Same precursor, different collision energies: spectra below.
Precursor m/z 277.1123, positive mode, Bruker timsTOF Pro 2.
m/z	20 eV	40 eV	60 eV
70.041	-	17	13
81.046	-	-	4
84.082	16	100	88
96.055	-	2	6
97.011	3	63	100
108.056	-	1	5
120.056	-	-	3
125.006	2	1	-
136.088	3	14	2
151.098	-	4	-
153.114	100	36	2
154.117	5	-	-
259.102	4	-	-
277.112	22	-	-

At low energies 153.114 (C7H13N4+) dominates the spectrum; 97.011 (C5H5S+) does so at high energies.
{"adduct": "[M+H]+", "fragments": "153.114 C7H13N4+; 136.088 C7H10N3+; 97.011 C5H5S+; 84.082 C5H10N+; 70.041 C2H4N3+", "formula": "C13H16N4OS", "smiles": "C1CCCC(c2nc[nH]n2)N1C(=O)Cc1cccs1"}
